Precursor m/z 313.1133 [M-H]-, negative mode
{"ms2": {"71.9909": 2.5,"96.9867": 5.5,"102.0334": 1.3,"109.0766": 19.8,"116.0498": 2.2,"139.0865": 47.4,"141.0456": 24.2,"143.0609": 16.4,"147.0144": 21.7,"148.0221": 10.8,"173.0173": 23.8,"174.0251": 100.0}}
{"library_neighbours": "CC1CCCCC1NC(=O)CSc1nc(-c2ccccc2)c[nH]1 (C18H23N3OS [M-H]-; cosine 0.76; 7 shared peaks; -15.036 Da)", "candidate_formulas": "C16H18N4OS (+1.4 ppm), C13H25ClFO3P (-2.6 ppm), C16H15FN4O2 (+8.5 ppm), C16H23FOS2 (+10.0 ppm); 44 CHNOPSFCl formulas within 10 ppm", "formula": "C16H18N4OS", "smiles": "c1ccc(-c2cn3nc(NCC4CCOCC4)sc3n2)cc1", "instrument": "Bruker timsTOF Pro 2", "collision_energy": "60 eV", "ccs": "182.0"}
